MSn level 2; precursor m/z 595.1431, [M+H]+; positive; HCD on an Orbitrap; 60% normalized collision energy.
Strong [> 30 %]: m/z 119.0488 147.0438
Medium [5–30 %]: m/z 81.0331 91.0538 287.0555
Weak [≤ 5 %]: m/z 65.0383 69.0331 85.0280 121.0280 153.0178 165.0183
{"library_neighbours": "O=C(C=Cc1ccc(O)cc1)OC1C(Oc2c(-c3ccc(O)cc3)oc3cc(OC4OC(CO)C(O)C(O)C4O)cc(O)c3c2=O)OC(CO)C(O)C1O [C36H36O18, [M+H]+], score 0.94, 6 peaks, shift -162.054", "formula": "C30H26O13", "np_class": "Shikimates and Phenylpropanoids / Flavonoids", "smiles": "o1c(-c2ccc(O)cc2)c(OC2OC(COC(=O)C=Cc3ccc(O)cc3)C(O)C(O)C2O)c(=O)c2c(O)cc(O)cc12", "name": "Tiliroside"}
